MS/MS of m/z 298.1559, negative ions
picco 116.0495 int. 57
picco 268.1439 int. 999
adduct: [M-H]-
neutral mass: 299.1634
candidate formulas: C17H21N3O2 (-0.7 ppm), C10H21N9S (-3.0 ppm), C10H26FN5S2 (+6.1 ppm); 22 CHNOPSFCl formulas within 10 ppm
formula: C17H21N3O2
fragments: 268.1439 C16H18N3O-, 116.0495 C8H6N-
smiles: CC(C(=O)N1CC(CO)c2ccccc21)c1c(C)n[nH]c1C
name: 2-(3,5-dimethyl-1H-pyrazol-4-yl)-1-[3-(hydroxymethyl)-2,3-dihydro-1H-indol-1-yl]propan-1-one
instrument: Bruker timsTOF Pro 2
collision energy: stepped 20/40/60 eV
ccs: 189.6
